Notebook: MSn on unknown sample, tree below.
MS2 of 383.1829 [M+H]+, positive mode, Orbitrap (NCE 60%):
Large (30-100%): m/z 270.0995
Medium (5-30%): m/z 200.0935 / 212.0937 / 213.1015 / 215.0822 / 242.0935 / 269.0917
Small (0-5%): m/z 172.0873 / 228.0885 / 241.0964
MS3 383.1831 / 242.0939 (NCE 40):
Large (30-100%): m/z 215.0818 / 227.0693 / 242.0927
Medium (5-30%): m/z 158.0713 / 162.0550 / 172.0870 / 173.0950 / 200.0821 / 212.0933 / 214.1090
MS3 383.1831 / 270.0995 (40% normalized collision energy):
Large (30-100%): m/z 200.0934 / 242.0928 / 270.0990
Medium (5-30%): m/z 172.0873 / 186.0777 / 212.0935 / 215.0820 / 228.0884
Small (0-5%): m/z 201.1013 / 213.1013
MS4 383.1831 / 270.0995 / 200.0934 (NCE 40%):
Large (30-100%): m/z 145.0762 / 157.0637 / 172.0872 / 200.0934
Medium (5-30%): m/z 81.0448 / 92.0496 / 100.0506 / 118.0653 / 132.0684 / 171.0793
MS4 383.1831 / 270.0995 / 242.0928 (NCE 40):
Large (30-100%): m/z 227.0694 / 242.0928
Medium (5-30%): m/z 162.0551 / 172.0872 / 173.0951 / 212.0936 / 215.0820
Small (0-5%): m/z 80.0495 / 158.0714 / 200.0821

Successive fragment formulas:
C19H23N6O3+, minus C6H11NO gives C13H12N5O2+, minus C3H2O2 gives C10H10N5+
C19H23N6O3+, minus C6H11NO gives C13H12N5O2+, minus N2 gives C13H12N3O2+
Formula	C19H22N6O3
Smiles	CC(Oc1ccc2c(c1)OCCn1cc(-c3ncnn3C(C)C)nc1-2)C(N)=O
